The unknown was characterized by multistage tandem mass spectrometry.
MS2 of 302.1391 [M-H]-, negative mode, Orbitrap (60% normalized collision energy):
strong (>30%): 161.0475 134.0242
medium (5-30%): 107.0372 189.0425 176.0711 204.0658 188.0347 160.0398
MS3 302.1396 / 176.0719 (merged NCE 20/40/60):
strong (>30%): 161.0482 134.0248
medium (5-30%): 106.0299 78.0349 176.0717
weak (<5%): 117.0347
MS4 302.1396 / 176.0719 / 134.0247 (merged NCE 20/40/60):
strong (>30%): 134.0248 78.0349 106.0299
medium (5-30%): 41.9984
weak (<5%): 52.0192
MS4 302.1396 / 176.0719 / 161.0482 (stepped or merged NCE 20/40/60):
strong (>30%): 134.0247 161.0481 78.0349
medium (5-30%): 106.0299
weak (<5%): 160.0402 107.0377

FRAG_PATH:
C17H20NO4-, minus C7H10O2 gives C10H10NO2-, minus C3H6 gives C7H4NO2-
C17H20NO4-, minus C7H10O2 gives C10H10NO2-, minus CH3 gives C9H7NO2-
Question: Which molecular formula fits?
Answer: C17H21NO4
Question: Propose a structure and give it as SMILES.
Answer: O(C)c1ccc(NC(=O)C2CC(=O)OC23CCCCC3)cc1
